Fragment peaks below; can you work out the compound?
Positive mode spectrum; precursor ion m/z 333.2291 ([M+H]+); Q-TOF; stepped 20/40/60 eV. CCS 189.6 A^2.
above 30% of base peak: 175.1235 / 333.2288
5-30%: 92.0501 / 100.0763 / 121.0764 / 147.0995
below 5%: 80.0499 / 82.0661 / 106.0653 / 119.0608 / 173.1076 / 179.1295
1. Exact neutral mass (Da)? 332.2212
2. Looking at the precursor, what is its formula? C18H29N4O2+
3. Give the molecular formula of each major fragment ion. 175.1235 C11H15N2+; 121.0764 C7H9N2+; 106.0653 C7H8N+; 100.0763 C5H10NO+; 92.0501 C6H6N+
4. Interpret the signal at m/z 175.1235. C11H15N2+
5. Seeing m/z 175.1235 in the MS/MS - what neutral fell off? C7H14N2O2
6. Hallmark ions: 100.0763 = methylene-morpholinium
7. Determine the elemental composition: C18H28N4O2
8. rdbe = 7
9. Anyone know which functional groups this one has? amide, tertiary amine, pyridine, piperidine, morpholine
10. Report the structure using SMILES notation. C(=O)(C1CN(C)CCO1)N(C)C1CCN(Cc2ccncc2)CC1
